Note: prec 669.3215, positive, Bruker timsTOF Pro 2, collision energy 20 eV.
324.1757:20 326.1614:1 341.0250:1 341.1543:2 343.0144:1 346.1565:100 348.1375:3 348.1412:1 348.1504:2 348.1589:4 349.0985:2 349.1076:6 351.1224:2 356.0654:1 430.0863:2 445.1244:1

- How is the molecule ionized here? [2M+Na]+
- What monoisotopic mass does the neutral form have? 323.1667
- Give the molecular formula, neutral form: C16H25N3O2S
